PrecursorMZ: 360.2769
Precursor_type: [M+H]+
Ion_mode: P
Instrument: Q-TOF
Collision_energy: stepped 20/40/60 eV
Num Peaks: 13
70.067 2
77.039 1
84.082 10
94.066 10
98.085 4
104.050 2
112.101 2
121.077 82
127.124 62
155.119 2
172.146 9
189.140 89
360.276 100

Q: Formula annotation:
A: C20H33N5O
Q: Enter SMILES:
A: CC(C(=O)NC1CCCc2cn(C3CCCC3)nc21)N1CCN(C)CC1
